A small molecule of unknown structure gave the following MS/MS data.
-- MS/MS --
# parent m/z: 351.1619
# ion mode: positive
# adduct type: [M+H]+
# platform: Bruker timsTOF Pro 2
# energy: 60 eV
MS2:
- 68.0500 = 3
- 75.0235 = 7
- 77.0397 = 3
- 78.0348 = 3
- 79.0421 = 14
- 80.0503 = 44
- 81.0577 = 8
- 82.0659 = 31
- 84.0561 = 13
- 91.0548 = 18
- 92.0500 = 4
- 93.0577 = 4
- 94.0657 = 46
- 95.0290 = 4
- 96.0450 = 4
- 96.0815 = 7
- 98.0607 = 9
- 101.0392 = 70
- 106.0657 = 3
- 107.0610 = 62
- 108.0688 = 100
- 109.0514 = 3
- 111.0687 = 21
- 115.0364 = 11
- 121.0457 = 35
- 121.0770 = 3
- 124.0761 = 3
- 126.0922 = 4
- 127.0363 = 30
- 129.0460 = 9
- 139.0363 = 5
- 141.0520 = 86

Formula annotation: C17H20F2N4O2
SMILES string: COC1CN(C(=O)CCc2cccc(F)c2F)CC1c1cn(C)nn1
What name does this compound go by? 3-(2,3-difluorophenyl)-1-[(3S,4S)-3-methoxy-4-(1-methyl-1H-1,2,3-triazol-4-yl)pyrrolidin-1-yl]propan-1-one
